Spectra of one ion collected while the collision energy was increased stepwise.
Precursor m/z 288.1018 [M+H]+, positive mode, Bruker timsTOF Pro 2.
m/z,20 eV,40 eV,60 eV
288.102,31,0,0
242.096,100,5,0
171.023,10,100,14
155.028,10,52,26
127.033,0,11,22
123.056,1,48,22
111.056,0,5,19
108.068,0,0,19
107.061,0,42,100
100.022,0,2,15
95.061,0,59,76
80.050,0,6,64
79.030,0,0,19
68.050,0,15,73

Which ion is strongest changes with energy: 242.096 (C10H16N3O2S+) at the low end, 107.061 (C6H7N2+) at the high end.
For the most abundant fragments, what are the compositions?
242.096 C10H16N3O2S+, 171.023 C6H7N2O2S+, 155.028 C6H7N2OS+, 127.033 C5H7N2S+, 107.061 C6H7N2+, 100.022 C4H6NS+, 95.061 C5H7N2+, 80.050 C5H6N+
Provide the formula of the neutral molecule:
C11H17N3O4S
Give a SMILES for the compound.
CC(C)C(NS(=O)(=O)c1cnc2n1CCC2)C(=O)O
